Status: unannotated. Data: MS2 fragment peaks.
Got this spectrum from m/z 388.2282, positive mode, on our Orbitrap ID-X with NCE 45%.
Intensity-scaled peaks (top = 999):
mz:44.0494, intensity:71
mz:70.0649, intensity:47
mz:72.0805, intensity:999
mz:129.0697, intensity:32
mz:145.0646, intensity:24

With [M+H]+ as the ion type, we get M = 388.2282 - 1.0073 = 387.2209.
Taking C26H29NO2 from the 23 candidates at 5 ppm (+2.8 ppm error, RDBE 13).
Breaking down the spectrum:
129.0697 C10H9+, loss of C16H21NO2
72.0805 C4H10N+, loss of C22H20O2
70.0649 C4H8N+, loss of C22H22O2
44.0494 C2H6N+, loss of C24H24O2
Fragment-to-structure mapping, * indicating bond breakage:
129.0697 *C(*)=C(CC)c1ccccc1
72.0805 *CCN(C)C
70.0649 *CCN(C)C
Classification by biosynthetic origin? Shikimates and Phenylpropanoids / Flavonoids
Organisms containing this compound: Penicillium aurantiacobrunneum
Here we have 4-Hydroxytamoxifen, C26H29NO2, whose SMILES is CCC(=C(c1ccc(O)cc1)c1ccc(OCCN(C)C)cc1)c1ccccc1.
